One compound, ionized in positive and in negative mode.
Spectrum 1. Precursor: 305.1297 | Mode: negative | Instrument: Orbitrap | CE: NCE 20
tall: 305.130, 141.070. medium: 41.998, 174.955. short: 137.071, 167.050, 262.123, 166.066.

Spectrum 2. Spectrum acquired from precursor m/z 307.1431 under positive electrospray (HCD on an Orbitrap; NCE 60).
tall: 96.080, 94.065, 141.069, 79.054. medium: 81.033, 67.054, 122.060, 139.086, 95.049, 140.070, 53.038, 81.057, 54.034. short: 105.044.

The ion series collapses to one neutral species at 306.1370 from 305.1297 as [M-H]-, 306.1358 from 307.1431 as [M+H]+.
formula	C19H18N2O2
fragments	from the [M-H]- precursor, 167.050 C12H7O-, 166.066 C12H8N-, 141.070 C11H9-, 137.071 C7H9N2O-, 41.998 CNO-
smiles	O=C(Cc1cccc2ccccc12)Nc1onc2c1CCCC2
